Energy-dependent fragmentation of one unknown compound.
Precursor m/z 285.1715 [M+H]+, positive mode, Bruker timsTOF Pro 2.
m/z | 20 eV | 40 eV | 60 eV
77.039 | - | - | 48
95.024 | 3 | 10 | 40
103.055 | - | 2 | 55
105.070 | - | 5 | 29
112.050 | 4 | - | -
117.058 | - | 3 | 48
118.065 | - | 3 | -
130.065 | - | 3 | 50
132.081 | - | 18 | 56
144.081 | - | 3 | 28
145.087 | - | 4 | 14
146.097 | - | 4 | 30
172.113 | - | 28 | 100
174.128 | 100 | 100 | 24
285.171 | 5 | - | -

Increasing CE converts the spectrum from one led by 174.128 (C12H16N+) to one led by 172.113 (C12H14N+).
{"fragments": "174.128 C12H16N+; 172.113 C12H14N+; 146.097 C10H12N+; 145.087 C10H11N+; 144.081 C10H10N+; 132.081 C9H10N+; 130.065 C9H8N+; 117.058 C8H7N+", "formula": "C16H20N4O", "smiles": "CC(NC(=O)c1cc[nH]n1)c1cccc(N2CCCC2)c1"}
